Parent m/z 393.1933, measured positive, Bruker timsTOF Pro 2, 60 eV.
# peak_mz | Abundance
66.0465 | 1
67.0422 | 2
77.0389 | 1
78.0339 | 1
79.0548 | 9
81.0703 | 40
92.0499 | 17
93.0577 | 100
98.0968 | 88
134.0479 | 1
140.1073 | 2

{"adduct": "[M+H]+", "candidate_formulas": "C12H31ClFN6O3P (-1.9 ppm), C22H24N4O3 (+3.0 ppm), C10H24F4N10S (+4.6 ppm), C27H24N2O (-7.2 ppm); 90 CHNOPSFCl formulas within 10 ppm", "formula": "C22H24N4O3", "fragments": "98.0968 C6H12N+, 93.0577 C6H7N+, 92.0499 C6H6N+, 81.0703 C6H9+, 79.0548 C6H7+", "smiles": "CC(=O)NC(c1nc(-c2ccc(OCc3cccnc3)cc2)no1)C1CCCC1"}
